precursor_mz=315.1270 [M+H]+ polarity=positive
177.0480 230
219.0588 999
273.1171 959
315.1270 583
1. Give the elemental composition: C16H18N4OS
2. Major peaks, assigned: 273.1171 C14H17N4S+; 219.0588 C11H11N2OS+; 177.0480 C9H9N2S+
3. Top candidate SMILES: CC(=O)N(CCn1nc(C)cc1C)c1nc2ccccc2s1
4. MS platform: Orbitrap ID-X
5. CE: 20% (normalized)
